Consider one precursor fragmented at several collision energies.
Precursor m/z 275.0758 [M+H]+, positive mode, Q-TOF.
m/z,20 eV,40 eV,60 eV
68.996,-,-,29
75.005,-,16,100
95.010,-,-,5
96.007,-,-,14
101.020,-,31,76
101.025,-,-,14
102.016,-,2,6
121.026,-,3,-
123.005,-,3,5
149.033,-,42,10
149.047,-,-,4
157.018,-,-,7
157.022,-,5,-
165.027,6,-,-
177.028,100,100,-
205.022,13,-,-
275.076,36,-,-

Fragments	177.028 C6H4F3N2O+; 149.033 C5H4F3N2+
Formula	C10H9F3N4O2
Smiles	CCc1noc(Cn2nc(C(F)(F)F)ccc2=O)n1
